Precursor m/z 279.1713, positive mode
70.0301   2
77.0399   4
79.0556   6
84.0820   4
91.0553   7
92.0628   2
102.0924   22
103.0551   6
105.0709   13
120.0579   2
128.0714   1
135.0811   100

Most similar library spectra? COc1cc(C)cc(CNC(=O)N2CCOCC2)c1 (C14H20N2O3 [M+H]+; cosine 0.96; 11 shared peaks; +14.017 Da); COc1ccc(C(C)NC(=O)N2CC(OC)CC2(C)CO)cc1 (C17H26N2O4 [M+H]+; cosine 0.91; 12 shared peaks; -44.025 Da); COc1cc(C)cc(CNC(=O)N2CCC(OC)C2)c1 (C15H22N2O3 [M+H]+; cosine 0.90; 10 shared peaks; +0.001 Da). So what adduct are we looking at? [M+H]+. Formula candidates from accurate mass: C13H27O4P (-2.4 ppm), C14H27ClO3 (-3.1 ppm), C15H22N2O3 (+3.5 ppm), C15H22F4 (-6.3 ppm), C15H25ClF2 (+9.8 ppm); 14 CHNOPSFCl formulas within 10 ppm. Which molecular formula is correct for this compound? C15H22N2O3. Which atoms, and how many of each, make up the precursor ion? C15H23N2O3+. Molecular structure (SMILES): N1(C(=O)NCc2cc(C)cc(OC)c2)CCOCC1C. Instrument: Bruker timsTOF Pro 2. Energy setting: 40 eV. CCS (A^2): 169.2.
